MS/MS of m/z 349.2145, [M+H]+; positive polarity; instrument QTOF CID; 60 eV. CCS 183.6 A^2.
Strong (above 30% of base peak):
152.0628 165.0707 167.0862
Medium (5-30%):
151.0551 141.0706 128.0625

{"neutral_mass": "348.2062", "precursor_ion": "C20H25N6+", "fragments": "167.0862 C13H11+, 165.0707 C13H9+, 141.0706 C11H9+, 128.0625 C10H8+", "formula": "C20H24N6", "rdbe": "12", "groups": "tertiary amine; benzene ring; piperazine", "smiles": "Cn1nnc(CN2CCN(C(c3ccccc3)c3ccccc3)CC2)n1"}
